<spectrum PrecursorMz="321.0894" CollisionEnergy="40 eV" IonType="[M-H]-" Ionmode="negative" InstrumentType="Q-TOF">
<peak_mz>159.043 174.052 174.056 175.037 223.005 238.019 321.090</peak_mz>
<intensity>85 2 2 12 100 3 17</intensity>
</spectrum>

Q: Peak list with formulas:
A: 223.005 C8H6F3O2S-; 159.043 C8H6F3-
Q: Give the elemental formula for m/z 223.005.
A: C8H6F3O2S-
Q: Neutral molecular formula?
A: C13H17F3N2O2S
Q: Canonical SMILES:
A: Cc1ccc(S(=O)(=O)NC(CN)C2CC2)cc1C(F)(F)F
